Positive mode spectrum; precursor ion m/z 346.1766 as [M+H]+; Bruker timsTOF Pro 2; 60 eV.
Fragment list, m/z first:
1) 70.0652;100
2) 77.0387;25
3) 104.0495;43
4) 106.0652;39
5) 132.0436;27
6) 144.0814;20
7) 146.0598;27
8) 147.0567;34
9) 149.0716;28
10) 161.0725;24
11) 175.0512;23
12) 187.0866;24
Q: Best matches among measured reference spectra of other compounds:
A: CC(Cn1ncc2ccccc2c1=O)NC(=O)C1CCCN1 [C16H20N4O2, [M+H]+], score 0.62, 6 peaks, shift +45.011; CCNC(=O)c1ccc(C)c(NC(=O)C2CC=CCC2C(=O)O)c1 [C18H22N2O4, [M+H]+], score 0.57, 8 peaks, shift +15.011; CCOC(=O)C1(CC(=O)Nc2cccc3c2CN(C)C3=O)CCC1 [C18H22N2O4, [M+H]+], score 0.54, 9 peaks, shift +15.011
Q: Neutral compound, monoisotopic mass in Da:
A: 345.1689
Q: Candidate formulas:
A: C18H23N3O4 (+1.4 ppm), C14H30F2NO2PS (-2.8 ppm), C15H30ClF2NOS (-3.3 ppm); 48 CHNOPSFCl formulas within 10 ppm
Q: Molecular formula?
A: C18H23N3O4
Q: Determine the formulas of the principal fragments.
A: 149.0716 C8H9N2O+; 147.0567 C8H7N2O+; 106.0652 C7H8N+; 104.0495 C7H6N+; 70.0652 C4H8N+
Q: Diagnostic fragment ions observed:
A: 77.0387 = phenyl, 70.0652 = pyrrolinium (proline/pyrrolidine immonium)
Q: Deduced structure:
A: O(CC)C(=O)Nc1cccc(NC(=O)C2CC(=O)N(C3CC3)C2)c1C
